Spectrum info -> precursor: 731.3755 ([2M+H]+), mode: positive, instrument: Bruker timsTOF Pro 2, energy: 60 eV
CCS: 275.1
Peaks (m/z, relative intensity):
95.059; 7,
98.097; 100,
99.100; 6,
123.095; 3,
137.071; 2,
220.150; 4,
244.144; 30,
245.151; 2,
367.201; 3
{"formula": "C20H23N5O2", "rdbe": "12", "smiles": "Cn1cc(CC(=O)N2CCCCCC2c2noc(-c3ccccc3)n2)cn1"}
